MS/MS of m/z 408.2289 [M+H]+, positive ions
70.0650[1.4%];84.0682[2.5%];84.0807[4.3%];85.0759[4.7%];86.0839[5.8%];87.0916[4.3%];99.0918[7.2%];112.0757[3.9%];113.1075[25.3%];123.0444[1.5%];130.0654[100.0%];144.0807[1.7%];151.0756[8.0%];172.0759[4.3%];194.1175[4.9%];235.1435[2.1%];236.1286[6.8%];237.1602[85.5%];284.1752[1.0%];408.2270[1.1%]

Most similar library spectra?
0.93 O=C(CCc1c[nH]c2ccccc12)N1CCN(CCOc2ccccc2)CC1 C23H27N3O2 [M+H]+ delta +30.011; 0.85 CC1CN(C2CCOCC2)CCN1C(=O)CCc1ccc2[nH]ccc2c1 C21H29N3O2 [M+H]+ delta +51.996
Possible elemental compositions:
C24H29N3O3 (+1.8 ppm), C23H34ClNO3 (-2.7 ppm), C17H34N3O6P (+7.6 ppm); 63 CHNOPSFCl formulas within 10 ppm
Neutral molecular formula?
C24H29N3O3
What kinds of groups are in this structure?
amide; methoxy; tertiary amine; benzene ring; indole; piperazine
What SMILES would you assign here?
COc1ccc(OCCN2CCN(C(=O)CCc3c[nH]c4ccccc34)CC2)cc1
Instrument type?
Bruker timsTOF Pro 2
Collision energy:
40 eV
CCS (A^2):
200.8
